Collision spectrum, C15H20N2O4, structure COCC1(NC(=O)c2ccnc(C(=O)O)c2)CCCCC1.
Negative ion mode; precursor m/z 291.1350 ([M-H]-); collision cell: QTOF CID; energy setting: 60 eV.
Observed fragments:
- abundant, >30%: 78.035 [C5H4N-]
- less abundant, 5-30%: 105.045 [C6H5N2-] / 104.040 [C6H4N2-] / 91.030 [C5H3N2-]
- low abundance, <5%: 172.063 / 132.044 / 122.022 / 121.038 / 119.036 / 119.024 [C6H3N2O-]
Collision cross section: 181.9
